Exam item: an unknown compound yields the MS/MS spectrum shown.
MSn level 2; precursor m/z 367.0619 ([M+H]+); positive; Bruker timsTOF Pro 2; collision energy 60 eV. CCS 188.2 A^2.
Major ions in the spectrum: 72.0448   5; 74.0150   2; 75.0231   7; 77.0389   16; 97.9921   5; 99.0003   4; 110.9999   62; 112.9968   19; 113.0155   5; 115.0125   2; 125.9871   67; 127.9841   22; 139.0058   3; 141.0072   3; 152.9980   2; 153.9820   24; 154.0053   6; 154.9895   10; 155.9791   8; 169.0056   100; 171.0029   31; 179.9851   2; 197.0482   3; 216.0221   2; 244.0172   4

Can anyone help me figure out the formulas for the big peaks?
169.0056 C8H6ClO2+, 154.9895 C7H4ClO2+, 110.9999 C6H4Cl+, 77.0389 C6H5+, 75.0231 C6H3+
Assignment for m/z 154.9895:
C7H4ClO2+
Give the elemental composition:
C17H16Cl2N2O3
Proposed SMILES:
COc1ccc(Cl)cc1C(=O)Nc1ccc(Cl)c(C(=O)N(C)C)c1
